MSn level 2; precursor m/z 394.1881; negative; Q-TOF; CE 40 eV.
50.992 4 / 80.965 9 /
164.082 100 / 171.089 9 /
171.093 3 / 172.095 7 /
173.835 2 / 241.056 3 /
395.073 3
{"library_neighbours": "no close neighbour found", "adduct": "[M+HCOO]-", "formula": "C20H23N5O", "smiles": "CCc1ccc2nccc(N3CC(C(N)=O)C(c4cnn(C)c4)C3)c2c1"}
